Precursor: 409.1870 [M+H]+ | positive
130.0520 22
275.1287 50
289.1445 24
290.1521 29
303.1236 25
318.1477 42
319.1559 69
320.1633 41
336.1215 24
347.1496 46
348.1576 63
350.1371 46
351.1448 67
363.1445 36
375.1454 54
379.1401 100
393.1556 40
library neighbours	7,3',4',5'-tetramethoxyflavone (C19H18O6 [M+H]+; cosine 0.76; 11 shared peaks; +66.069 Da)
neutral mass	408.1798
candidate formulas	C22H24N4O4 (-0.1 ppm), C14H28N6O6S (+1.5 ppm), C15H24N10O2S (-1.8 ppm), C12H30FN4O8P (+2.9 ppm); 62 CHNOPSFCl formulas within 5 ppm
formula	C22H24N4O4
fragments	379.1401 C20H19N4O4+, 375.1454 C21H19N4O3+, 351.1448 C19H19N4O3+, 319.1559 C19H19N4O+, 275.1287 C17H15N4+
smiles	COc1cc(-c2cc(-c3ccncc3)nc(N3CCOCC3)n2)cc(OC)c1OC
instrument	Orbitrap ID-X
collision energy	NCE 60%
